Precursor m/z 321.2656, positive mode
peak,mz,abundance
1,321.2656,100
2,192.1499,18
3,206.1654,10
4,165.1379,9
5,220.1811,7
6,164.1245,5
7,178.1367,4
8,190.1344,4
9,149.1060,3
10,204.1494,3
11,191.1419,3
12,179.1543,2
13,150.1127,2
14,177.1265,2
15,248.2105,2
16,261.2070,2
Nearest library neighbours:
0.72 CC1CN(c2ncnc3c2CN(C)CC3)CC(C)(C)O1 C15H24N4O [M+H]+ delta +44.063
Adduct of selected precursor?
[M+H]+
Calculate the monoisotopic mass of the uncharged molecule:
320.2576
Formula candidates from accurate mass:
C15H33FN4O2 (-1.3 ppm), C18H32N4O (+2.2 ppm), C16H37N2O2P (-2.9 ppm), C17H37ClN2O (-3.5 ppm), C15H36N4OS (-8.3 ppm); 7 CHNOPSFCl formulas within 10 ppm
Molecular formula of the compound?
C18H32N4O
Which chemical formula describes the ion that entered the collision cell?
C18H33N4O+
What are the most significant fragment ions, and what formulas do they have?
206.1654 C12H20N3+; 192.1499 C11H18N3+; 165.1379 C10H17N2+
Annotated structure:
CC(O)CN1CCN(c2cc(C(C)C)nc(C(C)C)n2)CC1C
Name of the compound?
1-{4-[2,6-bis(propan-2-yl)pyrimidin-4-yl]-2-methylpiperazin-1-yl}propan-2-ol
Instrument:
Bruker timsTOF Pro 2
CE:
20/40/60 eV combined
Collision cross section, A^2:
189.0
